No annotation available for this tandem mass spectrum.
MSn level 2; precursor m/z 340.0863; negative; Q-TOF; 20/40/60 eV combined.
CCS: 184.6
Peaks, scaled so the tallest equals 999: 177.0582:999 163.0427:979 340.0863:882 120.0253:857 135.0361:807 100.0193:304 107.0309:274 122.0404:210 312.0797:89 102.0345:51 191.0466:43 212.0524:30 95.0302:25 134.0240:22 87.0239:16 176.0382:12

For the [M-H]- case the neutral comes to 340.0863 + 1.0073 = 341.0936 Da.
formula_candidates=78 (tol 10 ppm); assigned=C16H12FN5O3; error=+3.4 ppm; rdbe=13
Assigned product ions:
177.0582 C8H6FN4-, loss of C8H5NO3
163.0427 C7H4FN4-, loss of C9H7NO3
102.0345 C7H4N-, loss of C9H7FN4O3
100.0193 C7H2N-, loss of C9H9FN4O3
Bond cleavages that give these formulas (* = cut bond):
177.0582 *Cn1nnc(-c2ccc(F)cc2)n1
163.0427 *n1nnc(-c2ccc(F)cc2)n1
Everything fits O=C(Cn1nnc(-c2ccc(F)cc2)n1)Nc1ccc2c(c1)OCO2, a C16H12FN5O3 molecule.
